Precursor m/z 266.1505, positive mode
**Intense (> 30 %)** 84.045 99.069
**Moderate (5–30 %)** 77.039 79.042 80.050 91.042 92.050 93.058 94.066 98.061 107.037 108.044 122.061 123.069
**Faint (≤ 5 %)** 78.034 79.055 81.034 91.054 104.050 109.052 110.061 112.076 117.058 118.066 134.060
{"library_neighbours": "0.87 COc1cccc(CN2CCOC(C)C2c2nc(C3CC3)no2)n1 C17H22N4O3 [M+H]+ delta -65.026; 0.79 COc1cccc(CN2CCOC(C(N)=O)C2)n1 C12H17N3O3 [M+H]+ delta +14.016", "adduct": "[M+H]+", "candidate_formulas": "C13H19N3O3 (+2.2 ppm), C11H24NO4P (-4.0 ppm), C12H24ClNO3 (-4.7 ppm), C8H20ClN7O (+5.4 ppm), C13H22ClF2N (+8.8 ppm); 10 CHNOPSFCl formulas within 10 ppm", "formula": "C13H19N3O3", "fragments": "99.069 C5H9NO+; 84.045 C4H6NO+; 79.042 C5H5N+", "rdbe": "6", "groups": "amide, methoxy, tertiary amine, pyridine, morpholine", "smiles": "COc1cccc(CN2CCOC(C)C2C(N)=O)n1", "instrument": "Bruker timsTOF Pro 2", "collision_energy": "60 eV"}
